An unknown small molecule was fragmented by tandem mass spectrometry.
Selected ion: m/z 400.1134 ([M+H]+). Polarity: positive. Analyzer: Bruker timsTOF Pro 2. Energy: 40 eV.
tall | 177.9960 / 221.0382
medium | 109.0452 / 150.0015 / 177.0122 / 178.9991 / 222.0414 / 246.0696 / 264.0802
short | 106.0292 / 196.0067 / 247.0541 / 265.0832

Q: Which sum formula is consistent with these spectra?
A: C20H18FN3O3S
Q: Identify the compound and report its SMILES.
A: s1cc(C(=O)N2CCN(C(=O)Cc3ccccc3F)CC2)nc1-c1ccoc1
